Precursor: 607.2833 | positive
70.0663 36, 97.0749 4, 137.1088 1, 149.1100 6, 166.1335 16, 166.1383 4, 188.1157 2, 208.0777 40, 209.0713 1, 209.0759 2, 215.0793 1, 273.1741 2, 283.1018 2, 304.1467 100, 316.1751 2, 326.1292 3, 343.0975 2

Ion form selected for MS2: [2M+H]+
Uncharged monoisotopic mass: 303.1383
Best-fit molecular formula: C16H18FN3O2
Exercise: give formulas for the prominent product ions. 166.1335 C9H16N3+; 97.0749 C5H9N2+; 70.0663 C4H8N+
Structurally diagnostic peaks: 70.0663 = pyrrolinium (proline/pyrrolidine immonium)
What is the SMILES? Cc1c(C2CCCN2C(=O)c2c(O)cccc2F)cnn1C
Instrument: Bruker timsTOF Pro 2
Collision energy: 40 eV
CCS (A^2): 229.4
